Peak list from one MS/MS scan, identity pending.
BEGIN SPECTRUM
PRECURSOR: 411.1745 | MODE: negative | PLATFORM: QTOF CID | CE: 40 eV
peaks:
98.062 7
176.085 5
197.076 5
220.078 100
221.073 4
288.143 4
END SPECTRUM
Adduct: [M+HCOO]-
Formula: C19H24F2N2O3
Smiles: CNC(=O)C1CCN(C(=O)C2(c3ccc(F)cc3F)CCOCC2)CC1
Name: 1-[4-(2,4-difluorophenyl)oxane-4-carbonyl]-N-methylpiperidine-4-carboxamide
